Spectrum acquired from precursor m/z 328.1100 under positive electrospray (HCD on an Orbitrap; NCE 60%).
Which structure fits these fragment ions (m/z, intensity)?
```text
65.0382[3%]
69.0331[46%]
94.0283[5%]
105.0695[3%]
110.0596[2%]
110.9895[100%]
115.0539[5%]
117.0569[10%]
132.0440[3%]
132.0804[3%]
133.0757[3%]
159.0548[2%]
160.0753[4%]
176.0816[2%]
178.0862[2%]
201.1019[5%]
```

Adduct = [M+H]+
Neutral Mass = 327.1041
Precursor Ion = C17H18N3O2S+
Fragments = 201.1019 C12H13N2O+; 160.0753 C10H10NO+; 132.0804 C9H10N+; 132.0440 C8H6NO+; 117.0569 C8H7N+; 110.9895 C5H3OS+; 69.0331 C4H5O+
Formula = C17H17N3O2S
Rdbe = 11
Groups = amide; benzene ring; thiophene
Smiles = CC(=NNC(=O)c1cccs1)c1cccc(NC(=O)C2CC2)c1
